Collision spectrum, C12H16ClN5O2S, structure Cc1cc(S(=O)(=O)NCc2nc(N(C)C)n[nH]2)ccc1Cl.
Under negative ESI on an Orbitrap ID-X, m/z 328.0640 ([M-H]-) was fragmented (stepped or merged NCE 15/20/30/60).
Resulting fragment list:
mz,intensity,formula
203.9886,999,C7H7ClNO2S-
140.0271,192,
328.0638,97,C12H15ClN5O2S-
79.9808,86,H2NO2S-
78.9731,23,HNO2S-
77.9651,22,NO2S-
